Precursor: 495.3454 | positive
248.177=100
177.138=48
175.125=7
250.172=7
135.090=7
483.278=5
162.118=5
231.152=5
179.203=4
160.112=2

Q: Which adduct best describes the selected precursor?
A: [2M+H]+
Q: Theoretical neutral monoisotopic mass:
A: 247.1685
Q: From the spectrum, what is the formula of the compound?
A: C14H21N3O
Q: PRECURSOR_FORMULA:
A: C28H43N6O2+
Q: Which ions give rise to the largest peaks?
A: 248.177 C14H22N3O+, 177.138 C11H17N2+, 135.090 C8H11N2+
Q: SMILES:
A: CC1CN(C)c2ccccc2N(C(=O)C(C)N)C1
Q: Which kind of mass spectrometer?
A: Bruker timsTOF Pro 2
Q: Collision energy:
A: stepped 20/40/60 eV
Q: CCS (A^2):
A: 219.7
